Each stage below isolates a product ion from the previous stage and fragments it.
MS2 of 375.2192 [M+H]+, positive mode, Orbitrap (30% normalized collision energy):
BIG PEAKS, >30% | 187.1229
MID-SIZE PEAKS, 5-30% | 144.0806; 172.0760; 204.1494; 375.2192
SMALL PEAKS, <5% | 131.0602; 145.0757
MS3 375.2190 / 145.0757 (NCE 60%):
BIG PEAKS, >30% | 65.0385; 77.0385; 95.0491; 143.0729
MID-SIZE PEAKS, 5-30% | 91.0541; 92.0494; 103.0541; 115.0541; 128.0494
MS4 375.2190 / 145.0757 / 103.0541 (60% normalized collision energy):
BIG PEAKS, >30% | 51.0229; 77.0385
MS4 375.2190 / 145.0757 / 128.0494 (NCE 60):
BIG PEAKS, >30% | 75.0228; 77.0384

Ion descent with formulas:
C23H27N4O+, minus C14H18N2O gives C9H9N2+, minus CH2N2 gives C8H7+
C23H27N4O+, minus C14H18N2O gives C9H9N2+, minus H3N gives C9H6N+
Q: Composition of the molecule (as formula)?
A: C23H26N4O
Q: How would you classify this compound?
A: Indoles and derivatives
Q: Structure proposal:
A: CC(C)CC(NC(=O)Cc1cn(C)c2ccccc12)c1nc2ccccc2[nH]1
